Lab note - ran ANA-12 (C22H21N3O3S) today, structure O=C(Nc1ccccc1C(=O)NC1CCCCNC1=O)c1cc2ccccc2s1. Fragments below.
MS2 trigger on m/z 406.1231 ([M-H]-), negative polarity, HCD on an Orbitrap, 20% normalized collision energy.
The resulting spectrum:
133.012 (3, C8H5S-), 272.103 (28, C14H14N3O3-), 406.122 (100, C22H20N3O3S-)
